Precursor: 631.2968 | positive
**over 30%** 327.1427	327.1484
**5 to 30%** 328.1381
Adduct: [2M+Na]+
Neutral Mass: 304.1535
Formula: C15H20N4O3
Rdbe: 8
Instrument: Bruker timsTOF Pro 2
Collision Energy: 20 eV
Ccs: 236.9
